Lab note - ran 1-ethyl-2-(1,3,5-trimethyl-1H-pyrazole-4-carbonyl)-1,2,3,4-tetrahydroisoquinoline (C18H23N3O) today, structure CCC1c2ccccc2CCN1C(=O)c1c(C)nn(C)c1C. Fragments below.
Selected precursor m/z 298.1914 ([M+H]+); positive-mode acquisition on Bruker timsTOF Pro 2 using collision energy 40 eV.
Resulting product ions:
strong (>30%): 137.0715 [C7H9N2O+]
medium (5-30%): 117.0702 [C9H9+] 145.1018 [C11H13+] 91.0549 [C7H7+] 130.0782 [C10H10+]
weak (<5%): 105.0705 [C8H9+] 143.0862 [C11H11+] 188.1079 [C12H14NO+] 132.0813 [C9H10N+] 115.0549 [C9H7+] 111.0922 [C6H11N2+]
